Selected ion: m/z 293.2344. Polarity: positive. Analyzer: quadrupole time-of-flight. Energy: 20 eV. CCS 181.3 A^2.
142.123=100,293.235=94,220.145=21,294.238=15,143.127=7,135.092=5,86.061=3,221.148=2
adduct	[M+H]+
neutral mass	292.2263
candidate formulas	C16H28N4O (+2.8 ppm), C15H33ClN2O (-3.5 ppm), C15H32O5 (+7.4 ppm), C9H25FN10 (+8.1 ppm), C13H32N4OS (-8.8 ppm); 7 CHNOPSFCl formulas within 10 ppm
formula	C16H28N4O
smiles	CC(C)CNC(=O)CCCN1CCC(c2cnn(C)c2)C1
